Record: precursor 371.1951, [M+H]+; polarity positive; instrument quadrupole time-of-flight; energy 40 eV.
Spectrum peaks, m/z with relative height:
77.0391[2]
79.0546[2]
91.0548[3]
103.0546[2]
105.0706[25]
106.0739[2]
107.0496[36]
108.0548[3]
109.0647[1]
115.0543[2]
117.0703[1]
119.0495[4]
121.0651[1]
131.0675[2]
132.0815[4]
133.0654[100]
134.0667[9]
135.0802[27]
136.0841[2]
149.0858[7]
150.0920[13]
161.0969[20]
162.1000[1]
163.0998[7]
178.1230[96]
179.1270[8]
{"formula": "C19H25F3N2O2", "smiles": "N(C(=O)NC1CC1c1ccc(OCC)cc1)C1CCC(C(F)(F)F)CC1"}
